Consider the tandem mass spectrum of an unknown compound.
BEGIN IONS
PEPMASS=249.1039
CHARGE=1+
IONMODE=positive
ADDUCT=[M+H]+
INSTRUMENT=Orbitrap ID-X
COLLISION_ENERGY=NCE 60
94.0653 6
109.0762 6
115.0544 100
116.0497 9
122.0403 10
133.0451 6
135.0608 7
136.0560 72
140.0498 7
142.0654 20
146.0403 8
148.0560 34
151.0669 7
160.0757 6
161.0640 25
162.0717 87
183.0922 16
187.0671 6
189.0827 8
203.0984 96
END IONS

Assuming [M+H]+, subtracting the adduct gives 249.1039 - 1.0073 = 248.0966 Da for the neutral.
9 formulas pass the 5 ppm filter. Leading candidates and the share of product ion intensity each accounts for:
C14H17O2P 0.0 ppm, 39%
C6H13FN8S -0.7 ppm, 28%
C13H13FN2O2 +2.1 ppm, 100%
m/z 183.0922 unexplained by C14H17O2P; explained by C13H13FN2O2 as C12H11N2+.
Since C13H13FN2O2 explains more fragment intensity than any rival, it was chosen (+2.1 ppm, RDBE 8).
Explaining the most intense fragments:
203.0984 C12H12FN2+, loss of formic acid (or H2O + CO) (CH2O2)
189.0827 C11H10FN2+, loss of acetic acid (C2H4O2)
187.0671 C11H8FN2+, loss of C2H6O2
183.0922 C12H11N2+, loss of CH3FO2
94.0653 C6H8N+, loss of C7H6FNO2
With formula C13H13FN2O2, the structure that explains the spectrum is Cc1nn(-c2ccccc2F)c(C)c1CC(=O)O.
